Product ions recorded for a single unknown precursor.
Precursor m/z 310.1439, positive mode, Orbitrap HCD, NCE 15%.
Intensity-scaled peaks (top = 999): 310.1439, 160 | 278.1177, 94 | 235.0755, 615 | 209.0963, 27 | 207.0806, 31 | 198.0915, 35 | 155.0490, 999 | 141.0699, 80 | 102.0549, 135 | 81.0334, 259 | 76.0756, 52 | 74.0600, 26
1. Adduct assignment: [M+H]+
2. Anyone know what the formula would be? C19H19NO3
3. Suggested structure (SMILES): COCCN(Cc1ccoc1)C(=O)c1cccc2ccccc12
